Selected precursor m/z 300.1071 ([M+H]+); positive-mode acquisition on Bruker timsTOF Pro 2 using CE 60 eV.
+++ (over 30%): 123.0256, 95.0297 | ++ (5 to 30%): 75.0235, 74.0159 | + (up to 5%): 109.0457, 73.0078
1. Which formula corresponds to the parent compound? C14H18FNO3S
2. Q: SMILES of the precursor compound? CCCN(C(=O)c1ccccc1F)C1CCS(=O)(=O)C1
3. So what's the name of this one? N-(1,1-dioxo-1lambda6-thiolan-3-yl)-2-fluoro-N-propylbenzamide
